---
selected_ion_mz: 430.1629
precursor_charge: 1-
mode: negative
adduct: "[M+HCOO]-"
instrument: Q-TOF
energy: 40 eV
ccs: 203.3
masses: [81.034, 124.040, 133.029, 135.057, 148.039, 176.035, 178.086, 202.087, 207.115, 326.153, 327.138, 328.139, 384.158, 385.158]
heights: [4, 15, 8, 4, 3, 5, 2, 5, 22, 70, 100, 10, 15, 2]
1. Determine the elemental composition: C20H23N3O5
2. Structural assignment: Cc1occc1C(=O)NC1CCN(C(=O)c2ccccc2OCC(N)=O)CC1
3. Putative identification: N-{1-[2-(carbamoylmethoxy)benzoyl]piperidin-4-yl}-2-methylfuran-3-carboxamide
